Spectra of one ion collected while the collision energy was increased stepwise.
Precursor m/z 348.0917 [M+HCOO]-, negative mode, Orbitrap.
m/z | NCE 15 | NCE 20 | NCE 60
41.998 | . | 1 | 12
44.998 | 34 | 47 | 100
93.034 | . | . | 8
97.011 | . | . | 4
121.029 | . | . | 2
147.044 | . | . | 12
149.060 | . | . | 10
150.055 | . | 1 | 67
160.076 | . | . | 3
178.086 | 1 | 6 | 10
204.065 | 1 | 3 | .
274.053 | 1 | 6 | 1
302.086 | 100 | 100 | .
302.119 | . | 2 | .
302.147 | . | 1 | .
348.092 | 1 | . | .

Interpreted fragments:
302.086 C16H16NO3S-, 178.086 C10H12NO2-, 150.055 C8H8NO2-, 147.044 C9H7O2-, 41.998 CNO-
Best-fit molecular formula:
C16H17NO3S
Enter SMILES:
O=C(Cc1cccs1)NCC1(O)CCOc2ccccc21
